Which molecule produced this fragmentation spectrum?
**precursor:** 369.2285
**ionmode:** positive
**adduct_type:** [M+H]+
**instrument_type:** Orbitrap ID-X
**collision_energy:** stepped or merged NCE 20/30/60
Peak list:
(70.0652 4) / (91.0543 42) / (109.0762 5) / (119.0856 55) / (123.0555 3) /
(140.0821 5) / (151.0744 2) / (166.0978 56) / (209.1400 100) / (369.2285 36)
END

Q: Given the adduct [M+H]+, what is the neutral mass? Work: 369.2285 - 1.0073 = 368.2212 Da.
Mass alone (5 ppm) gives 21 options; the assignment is C21H28N4O2, error 0.0 ppm, RDBE 10.
Sub-formulas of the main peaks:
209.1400 C10H17N4O+, loss of C11H12O
166.0978 C8H12N3O+, loss of C13H17NO
140.0821 C6H10N3O+, loss of C15H19NO
119.0856 C9H11+, loss of C12H18N4O2
109.0762 C6H9N2+, loss of C15H20N2O2
Fragment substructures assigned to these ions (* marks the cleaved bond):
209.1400 *N1CCN(c2nc(C)cc(OC)n2)CC1
140.0821 *N(*)c1nc(C)cc(OC)n1
119.0856 *C(C)(C)c1ccccc1
Record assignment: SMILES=c1c(C)nc(N2CCN(C(=O)CC(C)(C)c3ccccc3)CC2)nc1OC; formula=C21H28N4O2
